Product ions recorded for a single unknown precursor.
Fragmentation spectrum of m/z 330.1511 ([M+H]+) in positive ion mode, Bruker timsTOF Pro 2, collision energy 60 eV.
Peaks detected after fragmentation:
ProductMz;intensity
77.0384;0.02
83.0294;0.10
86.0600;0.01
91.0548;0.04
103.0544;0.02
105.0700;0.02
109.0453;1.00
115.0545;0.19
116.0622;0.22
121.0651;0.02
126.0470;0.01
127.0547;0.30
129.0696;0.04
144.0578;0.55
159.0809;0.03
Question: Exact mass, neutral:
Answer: 329.1427
Question: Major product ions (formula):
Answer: 127.0547 C10H7+; 116.0622 C9H8+; 115.0545 C9H7+; 109.0453 C7H6F+; 91.0548 C7H7+
Question: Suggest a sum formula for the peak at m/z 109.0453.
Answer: C7H6F+
Question: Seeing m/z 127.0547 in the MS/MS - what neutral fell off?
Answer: C9H14FNO3
Question: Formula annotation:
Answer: C19H20FNO3
Question: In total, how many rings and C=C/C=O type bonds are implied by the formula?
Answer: 10
Question: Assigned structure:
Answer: COc1cccc(C2CC(O)CN2C(=O)Cc2ccccc2F)c1
Question: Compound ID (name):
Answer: 2-(2-fluorophenyl)-1-[4-hydroxy-2-(3-methoxyphenyl)pyrrolidin-1-yl]ethan-1-one
